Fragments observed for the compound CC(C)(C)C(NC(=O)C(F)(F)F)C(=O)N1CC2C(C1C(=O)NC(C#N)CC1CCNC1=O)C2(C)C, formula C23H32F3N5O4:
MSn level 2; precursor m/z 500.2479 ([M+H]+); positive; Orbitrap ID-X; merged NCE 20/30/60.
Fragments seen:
68.0491 44
69.0695 6
110.0962 100
142.1587 3
182.0786 5
291.1825 5
319.1642 23
